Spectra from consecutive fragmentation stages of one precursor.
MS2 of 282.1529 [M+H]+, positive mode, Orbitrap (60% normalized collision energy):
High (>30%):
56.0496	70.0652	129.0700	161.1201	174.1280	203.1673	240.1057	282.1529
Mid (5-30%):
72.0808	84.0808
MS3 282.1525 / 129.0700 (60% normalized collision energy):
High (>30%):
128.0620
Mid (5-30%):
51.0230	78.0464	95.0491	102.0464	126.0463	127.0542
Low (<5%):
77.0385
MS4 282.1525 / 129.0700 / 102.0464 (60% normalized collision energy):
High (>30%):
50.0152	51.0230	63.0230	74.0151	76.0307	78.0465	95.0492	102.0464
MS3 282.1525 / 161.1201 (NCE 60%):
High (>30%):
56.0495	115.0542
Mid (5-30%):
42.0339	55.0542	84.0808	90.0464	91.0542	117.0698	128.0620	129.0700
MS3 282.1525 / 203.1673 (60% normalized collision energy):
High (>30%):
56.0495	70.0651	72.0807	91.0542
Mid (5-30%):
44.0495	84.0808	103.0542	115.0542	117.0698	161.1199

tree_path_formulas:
C15H24NO2S+, minus C5H15NO2S gives C10H9+, minus C2H3 gives C8H6+
C15H24NO2S+, minus C4H9O2S gives C11H15N+
C15H24NO2S+, minus CH3O2S gives C14H21N+
- From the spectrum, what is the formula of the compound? C15H23NO2S
- Assigned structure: c1ccc(C2CCN(CCC)CC2)cc1S(C)(=O)=O
- Name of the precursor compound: Pridopidine
